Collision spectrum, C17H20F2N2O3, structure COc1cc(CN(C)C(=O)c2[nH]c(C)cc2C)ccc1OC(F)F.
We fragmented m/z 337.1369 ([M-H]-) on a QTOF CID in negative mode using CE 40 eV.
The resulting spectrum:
mass_to_charge: [94.067, 122.061, 136.040, 136.077, 138.035, 149.048, 150.056, 151.087, 152.051, 158.019, 160.041, 166.031, 186.037, 200.053, 214.087, 225.079, 253.098, 255.116, 257.094, 337.138]
h: [0.92, 0.31, 0.29, 0.17, 0.20, 0.15, 1.00, 0.17, 0.27, 0.17, 0.41, 0.37, 0.63, 0.68, 0.15, 0.87, 0.39, 0.83, 0.17, 0.36]
